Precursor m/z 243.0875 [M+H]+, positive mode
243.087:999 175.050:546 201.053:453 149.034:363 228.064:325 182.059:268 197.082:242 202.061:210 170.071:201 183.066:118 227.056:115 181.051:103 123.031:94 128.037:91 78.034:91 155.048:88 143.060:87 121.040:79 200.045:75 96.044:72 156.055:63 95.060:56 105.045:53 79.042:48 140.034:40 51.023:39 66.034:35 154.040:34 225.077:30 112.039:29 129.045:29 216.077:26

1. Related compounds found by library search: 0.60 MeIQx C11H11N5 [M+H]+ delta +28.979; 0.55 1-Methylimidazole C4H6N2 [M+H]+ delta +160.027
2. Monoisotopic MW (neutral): 242.0804
3. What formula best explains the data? C12H10N4O2
4. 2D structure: Cn1cc(-c2cn3ccc(C(=O)O)cc3n2)cn1
5. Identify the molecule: 2-(1-methyl-1H-pyrazol-4-yl)imidazo[1,2-a]pyridine-7-carboxylic acid
6. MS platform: Orbitrap ID-X, MSn scans merged into one pseudo-MS2
7. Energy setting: stepped or merged NCE 20/40/45/60
